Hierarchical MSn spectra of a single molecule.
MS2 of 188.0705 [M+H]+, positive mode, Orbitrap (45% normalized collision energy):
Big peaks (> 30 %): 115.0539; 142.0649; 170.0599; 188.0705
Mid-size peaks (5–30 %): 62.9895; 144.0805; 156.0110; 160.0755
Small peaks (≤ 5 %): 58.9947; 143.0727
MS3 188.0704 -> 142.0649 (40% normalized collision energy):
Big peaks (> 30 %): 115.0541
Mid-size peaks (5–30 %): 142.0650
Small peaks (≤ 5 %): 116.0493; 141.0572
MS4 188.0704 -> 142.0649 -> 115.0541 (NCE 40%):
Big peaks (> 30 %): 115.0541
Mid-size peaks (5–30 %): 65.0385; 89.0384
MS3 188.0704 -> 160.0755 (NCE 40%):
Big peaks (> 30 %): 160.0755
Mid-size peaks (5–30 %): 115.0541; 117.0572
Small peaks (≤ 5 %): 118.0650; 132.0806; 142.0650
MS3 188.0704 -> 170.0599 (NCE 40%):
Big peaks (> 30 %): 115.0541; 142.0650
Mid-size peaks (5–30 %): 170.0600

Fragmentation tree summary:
C11H10NO2+ -(CH2O2)-> C10H8N+ -(CHN)-> C9H7+
C11H10NO2+ -(CO)-> C10H10NO+
C11H10NO2+ -(H2O)-> C11H8NO+
Question: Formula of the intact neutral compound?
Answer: C11H9NO2
Question: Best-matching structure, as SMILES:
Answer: Cc1c(C(=O)O)cnc2ccccc12
Question: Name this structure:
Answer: 4-methylquinoline-3-carboxylic acid
